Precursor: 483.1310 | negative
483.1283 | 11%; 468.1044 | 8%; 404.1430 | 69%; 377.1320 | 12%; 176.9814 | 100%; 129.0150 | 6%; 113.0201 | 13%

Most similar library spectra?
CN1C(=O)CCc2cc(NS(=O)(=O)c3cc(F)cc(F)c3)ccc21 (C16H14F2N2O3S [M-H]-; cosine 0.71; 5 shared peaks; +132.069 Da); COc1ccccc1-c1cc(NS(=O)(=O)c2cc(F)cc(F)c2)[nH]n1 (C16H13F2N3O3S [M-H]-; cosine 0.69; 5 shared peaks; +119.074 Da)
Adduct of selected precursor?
[M-H]-
Possible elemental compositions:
C24H22F2N4O3S (+0.4 ppm), C23H29FO6S2 (-1.4 ppm), C21H29ClF3O5P (-2.2 ppm), C17H29ClN4O8S (-2.4 ppm); 209 CHNOPSFCl formulas within 5 ppm
Neutral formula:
C24H22F2N4O3S
To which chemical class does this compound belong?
Benzimidazoles / Phenylbenzimidazoles
Groups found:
amide; aniline nitrogen; sulfonamide; benzene ring; imidazole; aryl fluoride
2D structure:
CC(C)NC(=O)c1ccc(-c2nc3cc(NS(=O)(=O)c4cc(F)cc(F)c4)ccc3n2C)cc1
Which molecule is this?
4-[5-(3,5-DIFLUOROBENZENESULFONAMIDO)-1-METHYL-1H-1,3-BENZODIAZOL-2-YL]-N-(PROPAN-2-YL)BENZAMIDE
Which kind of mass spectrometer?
Orbitrap ID-X
CE:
45% (normalized)
